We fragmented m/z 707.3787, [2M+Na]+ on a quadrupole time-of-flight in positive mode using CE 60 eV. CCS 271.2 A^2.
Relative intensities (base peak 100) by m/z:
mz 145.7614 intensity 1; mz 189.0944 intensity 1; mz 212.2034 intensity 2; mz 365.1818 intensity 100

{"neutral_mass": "342.1943", "precursor_ion": "C40H52N4NaO6+", "formula": "C20H26N2O3", "rdbe": "9", "groups": "amide; tertiary amine; benzene ring; morpholine; furan", "smiles": "CCc1ccc(C(=O)N(C)CC2OCCN(C)C2c2ccccc2)o1"}
